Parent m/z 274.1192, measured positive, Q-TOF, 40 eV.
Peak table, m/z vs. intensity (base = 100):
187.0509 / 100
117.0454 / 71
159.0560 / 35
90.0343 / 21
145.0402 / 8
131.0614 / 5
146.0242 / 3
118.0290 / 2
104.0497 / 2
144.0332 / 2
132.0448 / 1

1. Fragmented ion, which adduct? [M+H]+
2. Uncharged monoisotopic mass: 273.1113
3. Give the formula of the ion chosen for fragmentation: C14H16N3O3+
4. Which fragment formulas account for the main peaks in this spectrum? 187.0509 C10H7N2O2+, 159.0560 C9H7N2O+, 117.0454 C7H5N2+
5. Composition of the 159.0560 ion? C9H7N2O+
6. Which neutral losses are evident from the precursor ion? C4H9NO (morpholine) to 187.0509
7. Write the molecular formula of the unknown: C14H15N3O3
8. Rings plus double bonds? 9
9. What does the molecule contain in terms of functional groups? amide; benzene ring; morpholine
10. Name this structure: 4-[3-(5-methyl-1,2,4-oxadiazol-3-yl)benzoyl]morpholine
11. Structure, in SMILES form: Cc1nc(-c2cccc(C(=O)N3CCOCC3)c2)no1
